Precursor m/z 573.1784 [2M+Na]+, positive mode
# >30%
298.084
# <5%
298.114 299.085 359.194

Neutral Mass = 275.0940
Formula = C10H17N3O4S
Instrument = Bruker timsTOF Pro 2
Collision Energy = stepped 20/40/60 eV
Ccs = 217.4
